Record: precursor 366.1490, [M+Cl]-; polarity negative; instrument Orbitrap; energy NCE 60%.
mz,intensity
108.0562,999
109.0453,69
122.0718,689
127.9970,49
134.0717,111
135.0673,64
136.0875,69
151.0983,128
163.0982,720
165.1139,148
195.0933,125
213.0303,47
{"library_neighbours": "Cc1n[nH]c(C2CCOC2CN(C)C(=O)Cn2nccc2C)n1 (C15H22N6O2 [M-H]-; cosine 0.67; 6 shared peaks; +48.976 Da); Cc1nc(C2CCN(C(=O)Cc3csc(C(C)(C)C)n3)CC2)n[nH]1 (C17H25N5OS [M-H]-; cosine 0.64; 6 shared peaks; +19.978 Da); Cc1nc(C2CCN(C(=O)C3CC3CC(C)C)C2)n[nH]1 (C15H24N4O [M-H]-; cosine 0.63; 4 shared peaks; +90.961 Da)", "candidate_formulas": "C12H22F5N5 (+0.2 ppm), C12H25N7O2S (+1.7 ppm), C13H27F2NO6 (-3.2 ppm), C17H22FN5O (-3.7 ppm), C9H24ClF2N9 (-4.6 ppm); 15 CHNOPSFCl formulas within 5 ppm", "formula": "C17H22FN5O", "smiles": "Cc1nc(C2CCN(CC(=O)NCc3ccc(C)c(F)c3)C2)n[nH]1"}
